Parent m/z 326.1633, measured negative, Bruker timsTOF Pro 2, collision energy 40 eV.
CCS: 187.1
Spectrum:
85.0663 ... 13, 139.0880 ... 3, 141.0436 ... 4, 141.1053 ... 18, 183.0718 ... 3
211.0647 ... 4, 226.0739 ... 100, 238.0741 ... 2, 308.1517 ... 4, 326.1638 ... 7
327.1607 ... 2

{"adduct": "[M-H]-", "formula": "C17H21N5O2", "smiles": "CC(C)C(CO)CNc1nc2c(cnn2-c2ccccc2)c(=O)[nH]1"}
